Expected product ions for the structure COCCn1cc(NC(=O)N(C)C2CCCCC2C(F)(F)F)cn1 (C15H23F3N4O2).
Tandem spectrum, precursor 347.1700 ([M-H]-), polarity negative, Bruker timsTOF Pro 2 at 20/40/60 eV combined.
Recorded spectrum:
76.0201;5
81.0334;6 "C5H5O-"
92.0505;18 "C6H6N-"
108.0205;11 "C4H2N3O-"
118.0657;10 "C8H8N-"
120.0815;35 "C8H10N-"
139.0506;6 "C6H7N2O2-"
140.0858;100
166.0619;31 "C7H8N3O2-"
172.0876;4
186.0680;12
197.1043;25 "C8H13N4O2-"
201.0899;4
229.1101;18
230.1301;46 "C13H16N3O-"
250.1372;44
260.1406;6 "C14H18N3O2-"
287.1517;53 "C15H19N4O2-"
307.1586;21 "C15H20FN4O2-"
347.1714;18 "C15H22F3N4O2-"
Ion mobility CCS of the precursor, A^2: 185.1
